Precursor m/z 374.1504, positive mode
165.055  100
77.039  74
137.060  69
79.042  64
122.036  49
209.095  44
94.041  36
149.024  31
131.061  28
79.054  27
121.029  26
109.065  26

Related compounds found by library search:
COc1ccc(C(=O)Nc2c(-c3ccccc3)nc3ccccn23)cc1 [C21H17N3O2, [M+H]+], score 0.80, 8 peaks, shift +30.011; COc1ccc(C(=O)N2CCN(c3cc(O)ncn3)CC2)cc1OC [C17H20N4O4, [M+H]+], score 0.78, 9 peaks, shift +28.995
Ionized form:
[M+H]+
Top-ranked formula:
C22H19N3O3
Substructure-indicative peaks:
77.039 = phenyl
Present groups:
amide, methoxy, benzene ring, pyridine, imidazole
Structure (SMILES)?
COc1ccc(C(=O)Nc2c(-c3ccccc3)nc3ccccn23)cc1OC
Record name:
3,4-dimethoxy-N-{2-phenylimidazo[1,2-a]pyridin-3-yl}benzamide
MS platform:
Bruker timsTOF Pro 2
Which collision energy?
60 eV
Collision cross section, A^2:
195.4
